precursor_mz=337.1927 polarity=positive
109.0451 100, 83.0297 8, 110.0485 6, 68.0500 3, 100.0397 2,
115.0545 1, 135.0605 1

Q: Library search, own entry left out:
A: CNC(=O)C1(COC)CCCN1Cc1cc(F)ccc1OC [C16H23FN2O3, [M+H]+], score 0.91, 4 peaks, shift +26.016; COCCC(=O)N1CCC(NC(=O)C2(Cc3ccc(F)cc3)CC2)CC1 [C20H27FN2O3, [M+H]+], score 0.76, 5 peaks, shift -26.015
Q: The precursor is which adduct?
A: [M+H]+
Q: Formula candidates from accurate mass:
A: C18H25FN2O3 (+1.5 ppm), C16H27F3N2S (+2.1 ppm), C10H24N8O5 (-4.6 ppm), C13H28N4O4S (+6.8 ppm), C26H24 (-7.1 ppm); 31 CHNOPSFCl formulas within 10 ppm
Q: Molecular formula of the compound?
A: C18H25FN2O3
Q: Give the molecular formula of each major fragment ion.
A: 109.0451 C7H6F+, 68.0500 C4H6N+
Q: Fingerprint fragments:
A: 109.0451 = fluorobenzyl
Q: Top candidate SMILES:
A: C1(C(NC(=O)N2CC(OC)C(OC)C2)c2ccc(F)cc2)CCC1
Q: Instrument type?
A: Bruker timsTOF Pro 2
Q: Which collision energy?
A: 60 eV
Q: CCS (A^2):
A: 182.6
